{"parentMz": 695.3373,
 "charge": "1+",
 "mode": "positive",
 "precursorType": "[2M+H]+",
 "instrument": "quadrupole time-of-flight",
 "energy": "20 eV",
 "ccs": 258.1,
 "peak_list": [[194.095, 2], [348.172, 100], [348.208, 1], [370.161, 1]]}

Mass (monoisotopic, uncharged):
347.1645
Formula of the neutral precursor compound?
C18H22FN3O3
Product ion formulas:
348.172 C18H23FN3O3+
Proposed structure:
CN1C(=O)CC(C(=O)NC2CCNC(=O)CC2)C1c1ccc(F)cc1
